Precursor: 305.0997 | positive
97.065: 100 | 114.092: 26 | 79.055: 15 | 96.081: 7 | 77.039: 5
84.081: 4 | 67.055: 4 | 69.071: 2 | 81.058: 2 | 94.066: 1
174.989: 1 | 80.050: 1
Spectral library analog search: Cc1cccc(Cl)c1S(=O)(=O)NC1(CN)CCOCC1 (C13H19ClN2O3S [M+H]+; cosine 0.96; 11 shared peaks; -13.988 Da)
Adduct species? [M+H]+
Best-fit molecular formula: C12H20N2O3S2
Which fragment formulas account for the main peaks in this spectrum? 114.092 C6H12NO+, 97.065 C6H9O+, 79.055 C6H7+
SMILES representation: c1(S(=O)(=O)NC2(CN)CCOCC2)cc(C)c(C)s1
Instrument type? Bruker timsTOF Pro 2
Collision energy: 40 eV
Collision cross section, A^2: 172.3
